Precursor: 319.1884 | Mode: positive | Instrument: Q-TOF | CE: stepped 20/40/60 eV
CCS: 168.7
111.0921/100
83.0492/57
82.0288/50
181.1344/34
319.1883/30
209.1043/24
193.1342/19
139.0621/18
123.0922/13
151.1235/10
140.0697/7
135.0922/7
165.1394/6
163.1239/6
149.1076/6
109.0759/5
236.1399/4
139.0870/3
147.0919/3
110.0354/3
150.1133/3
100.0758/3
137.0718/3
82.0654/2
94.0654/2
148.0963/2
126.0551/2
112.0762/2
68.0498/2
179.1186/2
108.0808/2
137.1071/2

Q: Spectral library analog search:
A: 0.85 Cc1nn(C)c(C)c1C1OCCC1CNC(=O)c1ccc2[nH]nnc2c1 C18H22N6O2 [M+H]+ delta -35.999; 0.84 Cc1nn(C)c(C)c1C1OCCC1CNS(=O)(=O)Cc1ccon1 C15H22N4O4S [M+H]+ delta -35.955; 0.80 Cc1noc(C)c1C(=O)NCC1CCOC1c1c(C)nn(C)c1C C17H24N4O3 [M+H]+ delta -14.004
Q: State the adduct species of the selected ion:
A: [M+H]+
Q: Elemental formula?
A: C15H22N6O2
Q: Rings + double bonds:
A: 8
Q: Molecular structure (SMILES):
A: Cc1nn(C)c(C)c1C1OCCC1CNC(=O)c1cnnn1C
